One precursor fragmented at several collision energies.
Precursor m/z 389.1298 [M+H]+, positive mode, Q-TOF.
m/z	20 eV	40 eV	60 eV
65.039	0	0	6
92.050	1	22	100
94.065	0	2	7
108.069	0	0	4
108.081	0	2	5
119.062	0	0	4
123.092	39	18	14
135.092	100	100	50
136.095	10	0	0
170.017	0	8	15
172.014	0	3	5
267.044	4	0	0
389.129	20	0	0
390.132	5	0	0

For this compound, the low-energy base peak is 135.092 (C8H11N2+) and the high-energy base peak is 92.050 (C6H6N+).
FRAGMENTS: 135.092 C8H11N2+, 123.092 C7H11N2+, 92.050 C6H6N+
FORMULA: C18H18ClFN6O
SMILES: Cc1c(C(=O)NCc2cccnc2N(C)C)nnn1-c1ccc(Cl)cc1F
